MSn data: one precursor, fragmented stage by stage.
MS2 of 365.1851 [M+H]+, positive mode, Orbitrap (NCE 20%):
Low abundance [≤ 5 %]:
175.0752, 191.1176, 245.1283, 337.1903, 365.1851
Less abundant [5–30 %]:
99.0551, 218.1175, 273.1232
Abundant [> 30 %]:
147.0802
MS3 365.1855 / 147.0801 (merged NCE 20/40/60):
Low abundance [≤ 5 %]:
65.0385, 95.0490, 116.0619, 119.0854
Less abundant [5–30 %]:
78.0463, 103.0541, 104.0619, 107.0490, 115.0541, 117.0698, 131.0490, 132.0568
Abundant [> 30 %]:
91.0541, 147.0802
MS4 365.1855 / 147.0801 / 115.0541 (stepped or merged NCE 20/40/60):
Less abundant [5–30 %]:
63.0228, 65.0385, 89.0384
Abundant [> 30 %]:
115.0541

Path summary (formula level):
C22H25N2O3+, minus C12H14N2O2 gives C10H11O+, minus CH4O gives C9H7+
{"formula": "C22H24N2O3", "smiles": "COc1ccc2c(c1)C(C(=O)N1CCNC(=O)C1c1ccccc1C)CC2"}
